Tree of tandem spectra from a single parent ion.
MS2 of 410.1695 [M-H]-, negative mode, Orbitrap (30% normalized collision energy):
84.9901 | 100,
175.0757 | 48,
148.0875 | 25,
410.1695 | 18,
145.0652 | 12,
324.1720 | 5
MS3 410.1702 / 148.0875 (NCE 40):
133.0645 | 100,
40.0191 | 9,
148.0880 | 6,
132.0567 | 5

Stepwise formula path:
C20H23F3N3O3-, minus C12H13F3O3 gives C8H10N3-
formula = C20H24F3N3O3
smiles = Cc1c(CCC(=O)NC2(c3cccc(OC(F)(F)F)c3)CCOCC2)cnn1C
name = 3-(1,5-dimethyl-1H-pyrazol-4-yl)-N-{4-[3-(trifluoromethoxy)phenyl]oxan-4-yl}propanamide
